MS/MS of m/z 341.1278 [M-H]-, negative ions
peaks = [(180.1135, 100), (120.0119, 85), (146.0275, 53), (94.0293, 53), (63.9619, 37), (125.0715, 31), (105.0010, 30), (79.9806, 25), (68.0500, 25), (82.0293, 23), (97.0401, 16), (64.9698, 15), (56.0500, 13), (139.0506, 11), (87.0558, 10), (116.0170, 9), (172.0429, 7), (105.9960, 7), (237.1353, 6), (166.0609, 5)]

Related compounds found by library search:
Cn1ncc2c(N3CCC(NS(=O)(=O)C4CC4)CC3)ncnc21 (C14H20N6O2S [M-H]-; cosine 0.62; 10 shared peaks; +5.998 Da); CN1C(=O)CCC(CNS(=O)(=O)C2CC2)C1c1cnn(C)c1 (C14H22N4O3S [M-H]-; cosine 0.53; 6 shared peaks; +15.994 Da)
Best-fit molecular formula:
C14H22N4O4S
What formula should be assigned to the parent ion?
C14H21N4O4S-
Assign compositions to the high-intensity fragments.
180.1135 C9H14N3O-, 146.0275 C5H8NO2S-, 120.0119 C3H6NO2S-, 105.0010 C3H5O2S-, 63.9619 O2S-
Can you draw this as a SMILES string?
Cn1cc(N2CCC(NS(=O)(=O)C3CC3)CC2)c(=O)n(C)c1=O
Instrument:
Orbitrap ID-X
Which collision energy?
60% (normalized)
